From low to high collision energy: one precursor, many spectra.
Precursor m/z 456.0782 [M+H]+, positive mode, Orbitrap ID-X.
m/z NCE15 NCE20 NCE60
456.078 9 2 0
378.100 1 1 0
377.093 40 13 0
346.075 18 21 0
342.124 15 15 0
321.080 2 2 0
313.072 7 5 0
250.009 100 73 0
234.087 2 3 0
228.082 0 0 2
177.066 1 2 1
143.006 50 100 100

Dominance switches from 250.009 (C9H10ClFNO2S+) to 143.006 (C7H5ClF+) across the collision energy range.
{"formula": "C19H19ClFN3O5S", "smiles": "COc1ccc(OC)c(-c2noc(CN(Cc3c(F)cccc3Cl)S(C)(=O)=O)n2)c1"}
